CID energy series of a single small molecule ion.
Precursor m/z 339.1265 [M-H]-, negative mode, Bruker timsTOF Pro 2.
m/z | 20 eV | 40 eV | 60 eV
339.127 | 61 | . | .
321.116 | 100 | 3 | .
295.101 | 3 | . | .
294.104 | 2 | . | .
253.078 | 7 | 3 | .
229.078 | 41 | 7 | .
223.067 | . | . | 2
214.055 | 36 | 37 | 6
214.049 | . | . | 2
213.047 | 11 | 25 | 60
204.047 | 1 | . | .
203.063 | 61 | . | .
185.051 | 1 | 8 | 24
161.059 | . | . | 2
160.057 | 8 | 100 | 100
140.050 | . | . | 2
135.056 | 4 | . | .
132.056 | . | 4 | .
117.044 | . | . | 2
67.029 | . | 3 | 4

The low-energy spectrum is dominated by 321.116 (C18H14FN4O-), the high-energy spectrum by 160.057 (C10H7FN-).
What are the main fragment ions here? 321.116 C18H14FN4O-, 229.078 C13H10FN2O-, 214.055 C12H7FN2O-, 213.047 C12H6FN2O-, 203.063 C11H8FN2O-, 185.051 C11H6FN2-, 160.057 C10H7FN-
Which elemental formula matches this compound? C18H17FN4O2
Structure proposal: Cc1nc2cc(F)ccc2cc1C(=O)NC1CC(O)C1n1cccn1
